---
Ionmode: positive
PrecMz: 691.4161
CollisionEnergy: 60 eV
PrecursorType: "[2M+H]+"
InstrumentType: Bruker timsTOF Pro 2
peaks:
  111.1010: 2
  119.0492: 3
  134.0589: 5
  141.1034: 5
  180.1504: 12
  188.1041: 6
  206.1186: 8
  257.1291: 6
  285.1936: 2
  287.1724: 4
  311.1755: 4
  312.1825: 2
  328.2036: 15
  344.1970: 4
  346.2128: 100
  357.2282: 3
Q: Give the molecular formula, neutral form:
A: C19H27N3O3
Q: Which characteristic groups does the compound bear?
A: amide; alcohol; tertiary amine; benzene ring; piperidine; pyrrolidine
Q: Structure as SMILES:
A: NC(=O)CC1(O)CCCN(C(=O)c2cccc(CN3CCCC3)c2)C1
